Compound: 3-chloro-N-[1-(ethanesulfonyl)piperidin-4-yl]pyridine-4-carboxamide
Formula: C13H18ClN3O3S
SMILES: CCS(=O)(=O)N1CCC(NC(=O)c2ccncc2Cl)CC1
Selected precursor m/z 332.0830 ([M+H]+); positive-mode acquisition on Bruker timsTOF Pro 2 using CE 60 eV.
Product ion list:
strong (>30%): 78.034 82.066 84.081 111.996 113.003 114.011
medium (5-30%): 79.042 80.050 84.984 119.061 127.019 130.005 139.990 140.027 157.018
weak (<5%): 93.057 128.027 133.077 139.006 155.038
Collision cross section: 173.4
